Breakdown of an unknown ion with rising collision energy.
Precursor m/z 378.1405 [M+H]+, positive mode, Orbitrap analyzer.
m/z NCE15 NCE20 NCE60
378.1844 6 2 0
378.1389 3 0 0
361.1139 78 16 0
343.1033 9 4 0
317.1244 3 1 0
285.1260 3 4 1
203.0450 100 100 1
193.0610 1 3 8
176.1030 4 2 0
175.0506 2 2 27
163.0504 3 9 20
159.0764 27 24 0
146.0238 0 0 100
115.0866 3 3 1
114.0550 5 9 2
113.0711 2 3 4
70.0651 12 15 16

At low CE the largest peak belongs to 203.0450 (C10H7N2O3+); by high CE, 146.0238 (C8H4NO2+) is largest.
formula	C16H19N5O6
class	Carboxylic acids and derivatives
smiles	NC(=O)NCCCC(NC(=O)Cn1c(=O)[nH]c2ccccc2c1=O)C(=O)O
